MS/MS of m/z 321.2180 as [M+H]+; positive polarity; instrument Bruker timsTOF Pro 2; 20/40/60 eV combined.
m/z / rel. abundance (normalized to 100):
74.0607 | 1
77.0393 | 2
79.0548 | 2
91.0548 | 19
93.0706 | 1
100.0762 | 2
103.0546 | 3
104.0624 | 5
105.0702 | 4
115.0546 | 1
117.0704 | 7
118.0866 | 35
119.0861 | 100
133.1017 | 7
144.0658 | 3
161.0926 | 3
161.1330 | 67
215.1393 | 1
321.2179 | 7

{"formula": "C18H28N2O3", "smiles": "CCc1ccc(C(NC(=O)N2CCOC(CO)C2)C(C)C)cc1"}
